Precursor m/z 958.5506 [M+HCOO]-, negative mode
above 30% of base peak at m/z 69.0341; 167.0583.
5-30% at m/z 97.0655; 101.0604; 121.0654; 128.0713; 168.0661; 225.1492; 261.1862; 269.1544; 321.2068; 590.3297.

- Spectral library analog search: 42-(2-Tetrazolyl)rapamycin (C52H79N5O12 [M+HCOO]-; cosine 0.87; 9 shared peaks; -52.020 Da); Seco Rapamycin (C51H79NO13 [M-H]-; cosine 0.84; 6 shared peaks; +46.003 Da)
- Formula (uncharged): C51H79NO13
- What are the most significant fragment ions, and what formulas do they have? 101.0604 C5H9O2-; 97.0655 C6H9O-; 69.0341 C4H5O-
- Assign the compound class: Phenylpropanoids and polyketides / Macrolide lactams
- Structure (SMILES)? COC1CC2CCC(C)C(O)(O2)C(=O)C(=O)N2CCCCC2C(=O)OC(C(C)CC2CCC(O)C(OC)C2)CC(=O)C(C)C=C(C)C(O)C(OC)C(=O)C(C)CC(C)C=CC=CC=C1C
- Known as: Rapamycin
- Which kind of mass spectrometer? Orbitrap ID-X, MSn scans merged into one pseudo-MS2
- Collision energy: NCE 15/20/40/60 merged
